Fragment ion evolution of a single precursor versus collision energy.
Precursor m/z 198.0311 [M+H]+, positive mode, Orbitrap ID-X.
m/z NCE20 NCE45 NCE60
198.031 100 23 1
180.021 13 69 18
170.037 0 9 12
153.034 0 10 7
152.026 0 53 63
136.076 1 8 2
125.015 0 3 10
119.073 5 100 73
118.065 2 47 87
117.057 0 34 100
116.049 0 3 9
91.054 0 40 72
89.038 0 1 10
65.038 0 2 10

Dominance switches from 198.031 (C9H9ClNO2+) to 117.057 (C8H7N+) across the collision energy range.
- Key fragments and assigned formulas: 180.021 C9H7ClNO+, 170.037 C8H9ClNO+, 152.026 C8H7ClN+, 119.073 C8H9N+, 118.065 C8H8N+, 117.057 C8H7N+, 91.054 C7H7+, 89.038 C7H5+
- What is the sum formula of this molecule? C9H8ClNO2
- Molecular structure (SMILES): O=C(O)c1cc2c(cc1Cl)NCC2
